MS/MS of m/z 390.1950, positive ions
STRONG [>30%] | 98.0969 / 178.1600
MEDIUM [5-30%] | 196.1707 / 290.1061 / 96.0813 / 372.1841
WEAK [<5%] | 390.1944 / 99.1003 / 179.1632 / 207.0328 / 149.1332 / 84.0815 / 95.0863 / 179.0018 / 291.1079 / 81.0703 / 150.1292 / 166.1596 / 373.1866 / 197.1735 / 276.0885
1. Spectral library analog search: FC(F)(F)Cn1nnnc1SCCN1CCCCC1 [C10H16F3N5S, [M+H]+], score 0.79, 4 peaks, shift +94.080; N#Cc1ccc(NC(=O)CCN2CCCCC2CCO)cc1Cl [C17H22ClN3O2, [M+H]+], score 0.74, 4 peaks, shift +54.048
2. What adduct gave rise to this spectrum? [M+H]+
3. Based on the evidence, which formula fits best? C21H28ClN3O2
4. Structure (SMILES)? N#Cc1ccc(NC(=O)CCN2CCCCC2C2CCCCC2O)cc1Cl
5. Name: N-(3-chloro-4-cyanophenyl)-3-[2-(2-hydroxycyclohexyl)piperidin-1-yl]propanamide
6. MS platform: Bruker timsTOF Pro 2
7. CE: 40 eV
8. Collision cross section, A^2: 201.7
